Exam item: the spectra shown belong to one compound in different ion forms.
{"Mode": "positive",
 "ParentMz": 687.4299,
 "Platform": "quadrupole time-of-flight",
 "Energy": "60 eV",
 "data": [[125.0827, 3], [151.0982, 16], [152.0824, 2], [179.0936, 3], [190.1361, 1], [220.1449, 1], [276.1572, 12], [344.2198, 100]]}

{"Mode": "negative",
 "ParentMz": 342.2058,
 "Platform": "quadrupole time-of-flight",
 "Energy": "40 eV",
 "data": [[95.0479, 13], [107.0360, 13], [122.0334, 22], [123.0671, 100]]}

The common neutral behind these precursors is 343.2113 from 687.4299 as [2M+H]+; 343.2131 from 342.2058 as [M-H]-.
Question: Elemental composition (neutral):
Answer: C17H25N7O
Question: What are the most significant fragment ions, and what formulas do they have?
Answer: from the [2M+H]+ precursor, 344.2198 C17H26N7O+, 276.1572 C12H18N7O+, 179.0936 C8H11N4O+, 151.0982 C7H11N4+
Question: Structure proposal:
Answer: Cc1c(NC(=O)C2Cn3c(C)nnc3CN2C)cnn1C1CCCC1
